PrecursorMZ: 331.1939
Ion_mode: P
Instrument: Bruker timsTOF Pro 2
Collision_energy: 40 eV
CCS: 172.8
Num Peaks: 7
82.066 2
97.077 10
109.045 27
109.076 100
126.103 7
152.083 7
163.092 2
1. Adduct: [M+H]+
2. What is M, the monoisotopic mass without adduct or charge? 330.1856
3. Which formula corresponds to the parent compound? C18H23FN4O
4. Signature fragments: 109.045 = fluorobenzyl
5. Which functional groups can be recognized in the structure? urea, benzene ring, pyrazole, aryl fluoride
6. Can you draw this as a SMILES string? Cn1nccc1CCNC(=O)NCC1(c2ccc(F)cc2)CCC1
